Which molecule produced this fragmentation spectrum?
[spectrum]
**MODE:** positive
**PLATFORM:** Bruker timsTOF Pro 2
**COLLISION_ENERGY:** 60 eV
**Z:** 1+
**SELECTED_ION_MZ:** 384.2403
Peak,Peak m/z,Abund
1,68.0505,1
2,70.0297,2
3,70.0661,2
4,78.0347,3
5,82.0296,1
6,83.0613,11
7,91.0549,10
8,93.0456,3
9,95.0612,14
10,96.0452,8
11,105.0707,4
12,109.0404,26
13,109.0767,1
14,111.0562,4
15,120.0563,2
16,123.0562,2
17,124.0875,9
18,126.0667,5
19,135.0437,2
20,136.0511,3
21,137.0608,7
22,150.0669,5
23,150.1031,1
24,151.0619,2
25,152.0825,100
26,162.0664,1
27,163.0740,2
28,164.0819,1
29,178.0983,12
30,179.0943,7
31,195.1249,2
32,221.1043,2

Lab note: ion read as [M+H]+, so M = 384.2403 - 1.0073 = 383.2330 Da.
Formula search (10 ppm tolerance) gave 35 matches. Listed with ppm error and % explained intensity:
C18H30FN5O3 -0.6 ppm, 100%
C19H34N3O3P -2.0 ppm, 100%
C21H29N5O2 +2.3 ppm, 100%
C18H33N5O2S -6.5 ppm, 100%
Tied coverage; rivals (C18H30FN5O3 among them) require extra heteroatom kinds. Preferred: C21H29N5O2, +2.3 ppm, RDBE 10.
Fragment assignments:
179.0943 C8H11N4O+, loss of C13H19NO
178.0983 C9H12N3O+, loss of C12H18N2O
152.0825 C7H10N3O+, loss of C14H20N2O
124.0875 C6H10N3+, loss of C15H20N2O2
109.0404 C5H5N2O+, loss of C16H25N3O
96.0452 C5H6NO+, loss of C16H24N4O
95.0612 C5H7N2+, loss of C16H23N3O2
91.0549 C7H7+, loss of C14H23N5O2; benzyl/tropylium
83.0613 C4H7N2+, loss of C17H23N3O2
These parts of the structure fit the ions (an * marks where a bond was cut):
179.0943 *Oc1ccnc(N2CCN(*)CC2)n1
178.0983 *CCN(CC*)c1nccc(OC)n1
109.0404 *c1nccc(OC)n1
96.0452 *C(=O)NCC(*)(C)C
With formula C21H29N5O2, the structure that explains the spectrum is COc1ccnc(N2CCN(C(=O)NCC(C)(C)Cc3ccccc3)CC2)n1.
